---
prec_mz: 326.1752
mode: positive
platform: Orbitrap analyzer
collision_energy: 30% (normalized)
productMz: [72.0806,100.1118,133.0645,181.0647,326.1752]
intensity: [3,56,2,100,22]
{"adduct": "[M+H]+", "neutral_mass": "325.1678", "candidate_formulas": "C20H23NO3 (+0.4 ppm), C12H25ClFN5O2 (-0.5 ppm), C12H27N3O5S (+2.4 ppm), C15H24ClN5O (+3.0 ppm), C17H24FNO4 (-3.1 ppm); 15 CHNOPSFCl formulas within 5 ppm", "formula": "C20H23NO3", "precursor_ion": "C20H24NO3+", "smiles": "c1ccc2c(c1)Oc1ccccc1C2C(=O)OCCN(CC)CC"}
